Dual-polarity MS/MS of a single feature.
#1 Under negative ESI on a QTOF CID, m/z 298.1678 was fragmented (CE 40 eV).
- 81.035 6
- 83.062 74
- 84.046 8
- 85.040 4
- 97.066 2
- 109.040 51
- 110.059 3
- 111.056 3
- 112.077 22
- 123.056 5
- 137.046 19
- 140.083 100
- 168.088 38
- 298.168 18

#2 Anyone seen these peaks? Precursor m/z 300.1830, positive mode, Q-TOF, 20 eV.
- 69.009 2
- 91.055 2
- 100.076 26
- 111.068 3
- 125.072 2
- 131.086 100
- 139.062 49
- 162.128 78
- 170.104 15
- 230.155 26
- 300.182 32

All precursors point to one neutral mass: 299.1751 from 298.1678 as [M-H]-, 299.1757 from 300.1830 as [M+H]+.
Formula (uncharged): C16H21N5O. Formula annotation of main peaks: from the [M-H]- precursor, 168.088 C6H10N5O-; 137.046 C5H5N4O-; 112.077 C6H10NO-; 84.046 C4H6NO-; 81.035 C5H5O-. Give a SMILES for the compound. CN(C(=O)CCCc1nnn[nH]1)C1CCc2ccccc2C1.
